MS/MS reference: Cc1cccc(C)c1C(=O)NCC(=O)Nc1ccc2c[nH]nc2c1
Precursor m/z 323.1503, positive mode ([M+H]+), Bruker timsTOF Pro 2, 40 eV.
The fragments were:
(133.0655, 1.000) / (105.0703, 0.724) / (79.0548, 0.072) / (77.0387, 0.053) / (103.0549, 0.051) / (146.0719, 0.021)
CCS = 186.9
